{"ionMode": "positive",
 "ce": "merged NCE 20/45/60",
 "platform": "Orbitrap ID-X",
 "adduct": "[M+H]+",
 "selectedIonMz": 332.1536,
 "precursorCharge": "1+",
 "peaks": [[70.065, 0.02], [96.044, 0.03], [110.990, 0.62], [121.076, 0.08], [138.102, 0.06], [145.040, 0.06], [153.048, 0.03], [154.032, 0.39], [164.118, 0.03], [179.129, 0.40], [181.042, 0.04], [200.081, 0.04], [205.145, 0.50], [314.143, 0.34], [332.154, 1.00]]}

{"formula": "C16H21N5OS", "smiles": "n1c(N2CCCC2)cc(NCCNC(=O)c2cccs2)nc1C"}
